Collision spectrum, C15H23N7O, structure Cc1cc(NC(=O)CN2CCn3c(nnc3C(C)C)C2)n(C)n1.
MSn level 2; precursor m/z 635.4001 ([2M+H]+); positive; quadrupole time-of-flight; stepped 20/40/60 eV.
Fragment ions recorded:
- Minor (≤ 5 %): 154.100 / 165.115 [C8H13N4+]
- Intermediate (5–30 %): 179.127 [C9H15N4+] / 151.124
- Dominant (> 30 %): 318.205 [C15H24N7O+]
